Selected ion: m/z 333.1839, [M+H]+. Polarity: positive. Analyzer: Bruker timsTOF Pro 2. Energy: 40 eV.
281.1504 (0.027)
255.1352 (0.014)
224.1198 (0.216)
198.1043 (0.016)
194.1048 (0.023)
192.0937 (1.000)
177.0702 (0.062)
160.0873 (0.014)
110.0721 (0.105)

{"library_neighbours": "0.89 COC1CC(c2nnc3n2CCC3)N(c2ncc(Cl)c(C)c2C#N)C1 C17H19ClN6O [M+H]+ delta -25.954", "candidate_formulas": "C16H21FN6O (+1.6 ppm), C16H29O5P (+4.1 ppm), C12H27ClF2N4O2 (-7.3 ppm); 35 CHNOPSFCl formulas within 10 ppm", "formula": "C16H21FN6O", "fragments": "224.1198 C11H15FN3O+; 192.0937 C10H11FN3+", "smiles": "CCc1ncnc(N2CC(OC)CC2c2nnc3n2CCC3)c1F"}
